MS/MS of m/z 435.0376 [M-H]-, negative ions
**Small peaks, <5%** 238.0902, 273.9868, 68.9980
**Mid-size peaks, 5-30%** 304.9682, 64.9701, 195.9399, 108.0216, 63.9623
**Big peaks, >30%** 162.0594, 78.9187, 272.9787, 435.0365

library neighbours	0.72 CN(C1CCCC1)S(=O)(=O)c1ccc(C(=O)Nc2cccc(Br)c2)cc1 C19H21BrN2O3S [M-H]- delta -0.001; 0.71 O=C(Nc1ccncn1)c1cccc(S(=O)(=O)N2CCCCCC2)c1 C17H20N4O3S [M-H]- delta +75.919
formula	C19H21BrN2O3S
fragments	272.9787 C13H8BrNO-; 195.9399 C7H3BrNO-; 162.0594 C6H12NO2S-; 78.9187 Br-; 64.9701 HO2S-; 63.9623 O2S-
diagnostic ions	78.9187 = bromide
groups	amide, sulfonamide, benzene ring, aryl bromide
name	AK-7
smiles	O=C(Nc1cccc(Br)c1)c1cccc(S(=O)(=O)N2CCCCCC2)c1
instrument	Orbitrap ID-X
collision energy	45% (normalized)
